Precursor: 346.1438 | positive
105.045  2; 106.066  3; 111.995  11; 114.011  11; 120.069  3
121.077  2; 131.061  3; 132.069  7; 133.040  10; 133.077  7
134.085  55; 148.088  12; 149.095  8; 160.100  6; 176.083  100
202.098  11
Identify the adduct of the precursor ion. [M+H]+. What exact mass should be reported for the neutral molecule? 345.1356. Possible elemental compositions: C17H20ClN5O (+2.6 ppm), C12H26ClFN3O3P (-5.5 ppm), C14H26ClF2NO2S (+7.1 ppm), C18H15N7O (+7.9 ppm); 64 CHNOPSFCl formulas within 10 ppm. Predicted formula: C17H20ClN5O. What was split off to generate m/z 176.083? C8H11ClN2. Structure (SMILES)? c1(Cl)cccnc1C(=O)NCc1ccnc(N2CCN(C)CC2)c1. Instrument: Bruker timsTOF Pro 2. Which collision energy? 60 eV. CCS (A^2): 184.7.
